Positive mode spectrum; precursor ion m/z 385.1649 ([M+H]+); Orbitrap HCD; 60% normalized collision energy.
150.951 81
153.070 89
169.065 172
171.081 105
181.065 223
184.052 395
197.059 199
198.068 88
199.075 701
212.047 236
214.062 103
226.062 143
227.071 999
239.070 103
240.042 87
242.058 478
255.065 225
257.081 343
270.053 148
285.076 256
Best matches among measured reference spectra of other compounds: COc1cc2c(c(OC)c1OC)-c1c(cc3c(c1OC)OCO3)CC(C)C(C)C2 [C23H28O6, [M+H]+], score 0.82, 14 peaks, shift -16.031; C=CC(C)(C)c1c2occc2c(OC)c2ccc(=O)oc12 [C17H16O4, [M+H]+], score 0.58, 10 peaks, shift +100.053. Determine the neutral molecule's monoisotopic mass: 384.1573. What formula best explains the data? C22H24O6. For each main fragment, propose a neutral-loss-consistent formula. 285.076 C16H13O5+; 257.081 C15H13O4+; 255.065 C15H11O4+; 242.058 C14H10O4+; 227.071 C14H11O3+; 199.075 C13H11O2+; 184.052 C12H8O2+; 169.065 C12H9O+. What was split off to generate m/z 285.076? C6H12O. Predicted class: Tannins / Hydrolyzable tannins. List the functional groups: methoxy; benzene ring. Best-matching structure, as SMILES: COc1c2c(cc3c1-c1c(cc4c(c1OC)OCO4)CC(C)C(C)C3)OCO2. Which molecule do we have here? Schizandrin C. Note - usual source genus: Schisandra.
